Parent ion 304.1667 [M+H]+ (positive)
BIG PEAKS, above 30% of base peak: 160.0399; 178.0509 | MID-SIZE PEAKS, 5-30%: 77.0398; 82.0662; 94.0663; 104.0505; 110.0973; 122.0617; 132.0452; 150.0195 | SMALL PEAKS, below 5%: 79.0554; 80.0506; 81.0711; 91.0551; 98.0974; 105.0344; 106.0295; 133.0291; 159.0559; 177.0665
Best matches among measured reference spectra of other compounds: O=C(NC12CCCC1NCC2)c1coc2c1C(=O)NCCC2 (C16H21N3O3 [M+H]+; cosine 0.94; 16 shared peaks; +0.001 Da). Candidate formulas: C13H22FN3O4 (0.0 ppm), C16H21N3O3 (+3.7 ppm), C13H25ClF3NO (+5.8 ppm), C11H22ClN7O (+6.6 ppm), C11H21F4N3O2 (+8.0 ppm); 22 CHNOPSFCl formulas within 10 ppm. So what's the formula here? C16H21N3O3. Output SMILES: O=C(NC1CCNC12CCC2)c1coc2c1C(=O)NCCC2. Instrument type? Bruker timsTOF Pro 2. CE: 60 eV.
